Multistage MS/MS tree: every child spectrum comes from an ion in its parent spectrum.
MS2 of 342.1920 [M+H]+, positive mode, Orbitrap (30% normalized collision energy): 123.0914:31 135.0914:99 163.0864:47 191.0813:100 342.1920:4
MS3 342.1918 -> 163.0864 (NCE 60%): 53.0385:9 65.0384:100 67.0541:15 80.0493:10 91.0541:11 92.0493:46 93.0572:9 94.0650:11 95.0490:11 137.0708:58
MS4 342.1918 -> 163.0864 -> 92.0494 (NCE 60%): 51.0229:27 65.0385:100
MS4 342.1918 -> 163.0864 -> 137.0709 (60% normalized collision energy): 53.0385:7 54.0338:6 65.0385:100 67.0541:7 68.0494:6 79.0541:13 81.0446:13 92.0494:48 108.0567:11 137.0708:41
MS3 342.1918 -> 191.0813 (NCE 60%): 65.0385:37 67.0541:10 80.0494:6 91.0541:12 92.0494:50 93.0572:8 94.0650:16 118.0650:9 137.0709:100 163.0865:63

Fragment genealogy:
C18H24N5O2+ -(C9H13N3O)-> C9H11N2O+ -(C3H5NO)-> C6H6N+
C18H24N5O2+ -(C9H13N3O)-> C9H11N2O+ -(C2H2)-> C7H9N2O+
C18H24N5O2+ -(C8H13N3)-> C10H11N2O2+
Which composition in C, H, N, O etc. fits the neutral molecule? C18H23N5O2
What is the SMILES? CC(C(=O)NCc1cccnc1N(C)C)n1nc2c(cc1=O)CCC2
